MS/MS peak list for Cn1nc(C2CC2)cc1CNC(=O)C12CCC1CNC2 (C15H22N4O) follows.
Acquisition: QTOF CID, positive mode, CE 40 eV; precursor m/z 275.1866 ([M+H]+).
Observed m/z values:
77.039	4
79.055	3
80.050	3
93.057	3
94.066	27
95.061	2
96.081	21
108.081	2
119.060	3
120.069	3
123.092	6
135.092	100
152.119	12
